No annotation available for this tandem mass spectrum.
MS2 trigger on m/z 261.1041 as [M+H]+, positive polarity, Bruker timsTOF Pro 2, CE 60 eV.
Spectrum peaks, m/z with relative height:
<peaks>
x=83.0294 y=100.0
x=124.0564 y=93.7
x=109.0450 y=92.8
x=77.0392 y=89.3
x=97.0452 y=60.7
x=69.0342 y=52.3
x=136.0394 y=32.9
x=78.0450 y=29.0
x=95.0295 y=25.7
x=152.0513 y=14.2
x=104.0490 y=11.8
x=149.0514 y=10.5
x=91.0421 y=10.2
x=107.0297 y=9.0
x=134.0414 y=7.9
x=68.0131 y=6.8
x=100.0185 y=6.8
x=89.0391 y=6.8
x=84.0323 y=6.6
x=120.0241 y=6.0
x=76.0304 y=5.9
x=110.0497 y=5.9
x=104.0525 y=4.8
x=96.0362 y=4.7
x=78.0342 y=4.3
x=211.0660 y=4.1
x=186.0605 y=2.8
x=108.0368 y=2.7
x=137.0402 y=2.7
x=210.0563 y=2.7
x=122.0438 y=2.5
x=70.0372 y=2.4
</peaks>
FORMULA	C14H13FN2O2
SMILES	Cc1ccc(F)cc1NC(=O)c1cc(C2CC2)on1
